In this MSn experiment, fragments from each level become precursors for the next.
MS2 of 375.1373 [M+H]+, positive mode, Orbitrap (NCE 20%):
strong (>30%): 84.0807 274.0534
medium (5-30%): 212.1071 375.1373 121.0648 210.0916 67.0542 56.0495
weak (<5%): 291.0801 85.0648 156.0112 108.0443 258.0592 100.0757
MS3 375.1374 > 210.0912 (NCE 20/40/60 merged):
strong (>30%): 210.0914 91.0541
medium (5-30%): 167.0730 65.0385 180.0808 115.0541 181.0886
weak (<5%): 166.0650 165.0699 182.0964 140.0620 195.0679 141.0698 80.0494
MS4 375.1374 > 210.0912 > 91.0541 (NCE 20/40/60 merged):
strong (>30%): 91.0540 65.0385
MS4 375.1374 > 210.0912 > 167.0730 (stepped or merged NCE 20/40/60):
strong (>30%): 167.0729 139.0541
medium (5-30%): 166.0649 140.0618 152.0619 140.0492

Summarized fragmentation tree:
C19H23N2O4S+ -(C5H11NO3S)-> C14H12NO+ -(C7H5NO)-> C7H7+
C19H23N2O4S+ -(C5H11NO3S)-> C14H12NO+ -(C2H3O)-> C12H9N+
FORMULA	C19H22N2O4S
SMILES	O=C(Cc1ccccc1)Nc1ccc(S(=O)(=O)NCC2CCCO2)cc1
